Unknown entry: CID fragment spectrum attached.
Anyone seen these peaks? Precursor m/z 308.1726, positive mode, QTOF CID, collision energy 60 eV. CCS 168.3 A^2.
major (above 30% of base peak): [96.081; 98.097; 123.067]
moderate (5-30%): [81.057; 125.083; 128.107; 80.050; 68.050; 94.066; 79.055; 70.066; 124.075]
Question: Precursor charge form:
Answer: [M+H]+
Question: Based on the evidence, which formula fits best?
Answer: C14H21N5O3
Question: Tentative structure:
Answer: COC1CCCCN(CC(=O)N2CCn3cnnc3C2)C1=O
